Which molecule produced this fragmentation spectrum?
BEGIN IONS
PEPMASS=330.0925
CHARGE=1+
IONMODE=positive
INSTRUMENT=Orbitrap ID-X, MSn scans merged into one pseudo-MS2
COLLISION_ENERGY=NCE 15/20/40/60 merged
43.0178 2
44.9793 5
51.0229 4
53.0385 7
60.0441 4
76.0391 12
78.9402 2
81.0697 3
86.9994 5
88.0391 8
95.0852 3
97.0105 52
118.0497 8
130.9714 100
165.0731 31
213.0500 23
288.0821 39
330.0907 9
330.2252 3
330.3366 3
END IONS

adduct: [M+H]+
neutral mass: 329.0852
fragments: 288.0821 C13H19ClNO2S+; 213.0500 C11H14ClS+; 165.0731 C10H13S+; 130.9714 C5H4ClS+; 76.0391 C2H6NO2+
formula: C15H20ClNO3S
rdbe: 6
smiles: CC(=O)N(CC(=O)O)CC1(c2ccc(Cl)s2)CCCCC1
name: (acetyl{[1-(5-chloro-2-thienyl)cyclohexyl]methyl}amino)acetic acid
